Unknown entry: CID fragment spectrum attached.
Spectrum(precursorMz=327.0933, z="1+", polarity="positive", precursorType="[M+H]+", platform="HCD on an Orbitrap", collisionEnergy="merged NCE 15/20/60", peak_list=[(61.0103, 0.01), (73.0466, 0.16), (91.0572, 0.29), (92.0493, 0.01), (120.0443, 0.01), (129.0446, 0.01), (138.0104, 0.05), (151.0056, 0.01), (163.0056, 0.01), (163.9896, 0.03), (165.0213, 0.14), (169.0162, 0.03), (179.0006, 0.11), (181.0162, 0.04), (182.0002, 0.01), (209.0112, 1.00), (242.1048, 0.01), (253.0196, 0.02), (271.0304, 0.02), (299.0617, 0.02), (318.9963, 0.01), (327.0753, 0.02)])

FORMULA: C14H19ClN2O3Si
GROUPS: carboxylic acid; pyridine; aryl chloride
SMILES: c12ccn(COCC[Si](C)(C)C)c1ncc(C(=O)O)c2Cl
